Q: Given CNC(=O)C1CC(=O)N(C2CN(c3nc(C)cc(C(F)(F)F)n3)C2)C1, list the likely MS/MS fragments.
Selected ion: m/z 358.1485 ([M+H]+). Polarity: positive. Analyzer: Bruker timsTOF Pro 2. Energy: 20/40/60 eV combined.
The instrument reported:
358.1494 | 100 "C15H19F3N5O2+" / 216.0753 | 81 "C9H9F3N3+" / 190.0595 | 39 "C7H7F3N3+" / 161.0330 | 12 "C6H4F3N2+" / 126.0555 | 10 "C6H8NO2+" / 228.0754 | 8 "C10H9F3N3+" / 340.1391 | 8 "C15H17F3N5O+" / 143.0420 | 6 "C6H5F2N2+" / 196.0689 | 6 / 170.0530 | 6 / 169.0980 | 4 "C8H13N2O2+" / 181.0980 | 4 "C9H13N2O2+" / 245.1021 | 4 "C10H12F3N4+" / 141.0264 | 3 "C6H3F2N2+" / 281.1019 | 3 "C13H12F3N4+" / 116.0311 | 2
CCS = 179.3
